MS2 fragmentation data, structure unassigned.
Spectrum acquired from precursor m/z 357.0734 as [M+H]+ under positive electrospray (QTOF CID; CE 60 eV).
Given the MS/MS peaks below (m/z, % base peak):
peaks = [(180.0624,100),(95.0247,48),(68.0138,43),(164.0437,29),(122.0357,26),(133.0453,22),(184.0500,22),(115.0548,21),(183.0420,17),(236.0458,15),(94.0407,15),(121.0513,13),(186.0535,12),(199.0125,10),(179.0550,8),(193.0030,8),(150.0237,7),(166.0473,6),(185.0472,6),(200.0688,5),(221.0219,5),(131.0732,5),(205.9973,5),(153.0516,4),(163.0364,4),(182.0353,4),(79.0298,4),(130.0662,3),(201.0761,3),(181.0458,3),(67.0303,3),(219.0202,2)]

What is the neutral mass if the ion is [M+H]+? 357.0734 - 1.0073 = 356.0661 Da.
Of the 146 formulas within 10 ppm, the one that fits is C15H12ClF3N4O (+2.7 ppm, RDBE 10).
Fragment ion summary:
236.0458 C10H10ClF3N+, loss of C5H3N3O
199.0125 C10H6ClF2+, loss of C5H7FN4O
186.0535 C9H7F3N+, loss of C6H6ClN3O
183.0420 C10H6F3+, loss of C5H7ClN4O
180.0624 C10H8F2N+, loss of C5H5ClFN3O
122.0357 C5H4N3O+, loss of C10H9ClF3N
121.0513 C5H5N4+, loss of C10H8ClF3O
Annotation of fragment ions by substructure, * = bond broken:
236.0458 *NC1(c2cc(C(F)(F)F)ccc2Cl)CC1
183.0420 *c1ccc(C(F)(F)F)cc1C1(*)CC1
122.0357 *C(=O)c1cncnc1N
The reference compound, Nc1ncncc1C(=O)NC1(c2cc(C(F)(F)F)ccc2Cl)CC1, has the formula C15H12ClF3N4O.
